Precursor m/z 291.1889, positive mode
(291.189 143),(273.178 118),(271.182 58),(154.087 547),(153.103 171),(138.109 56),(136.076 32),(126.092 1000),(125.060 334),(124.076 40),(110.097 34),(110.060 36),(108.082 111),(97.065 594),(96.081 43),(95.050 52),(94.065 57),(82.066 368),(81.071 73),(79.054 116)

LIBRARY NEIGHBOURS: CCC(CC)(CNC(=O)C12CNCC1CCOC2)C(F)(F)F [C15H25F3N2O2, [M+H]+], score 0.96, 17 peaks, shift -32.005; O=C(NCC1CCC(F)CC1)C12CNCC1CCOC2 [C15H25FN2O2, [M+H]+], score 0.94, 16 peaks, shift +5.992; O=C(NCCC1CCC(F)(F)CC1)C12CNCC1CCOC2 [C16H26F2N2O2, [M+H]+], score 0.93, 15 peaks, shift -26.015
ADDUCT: [M+H]+
CANDIDATE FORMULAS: C17H26N2S (-0.2 ppm), C14H24F2N2O2 (+3.6 ppm), C16H31ClS (-6.5 ppm), C17H23FN2O (+7.5 ppm), C13H26N2O5 (-8.8 ppm); 12 CHNOPSFCl formulas within 10 ppm
FORMULA: C14H24F2N2O2
SMILES: CC(F)(F)C(C)(C)CNC(=O)C12CNCC1CCOC2
INSTRUMENT: Bruker timsTOF Pro 2
COLLISION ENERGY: 40 eV
CCS: 167.4
